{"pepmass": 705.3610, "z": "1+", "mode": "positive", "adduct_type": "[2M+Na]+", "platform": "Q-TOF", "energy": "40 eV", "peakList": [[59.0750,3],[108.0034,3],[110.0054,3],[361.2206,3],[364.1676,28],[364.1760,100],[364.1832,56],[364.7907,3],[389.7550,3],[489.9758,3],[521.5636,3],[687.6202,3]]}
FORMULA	C18H23N5O2
RDBE	10
SMILES	CCCn1c(CN2CCN3C(=O)C(=O)NCC3C2)nc2ccccc21
NAME	8-[(1-propyl-1H-1,3-benzodiazol-2-yl)methyl]-octahydro-1H-[1,4]diazino[1,2-a]pyrazine-3,4-dione
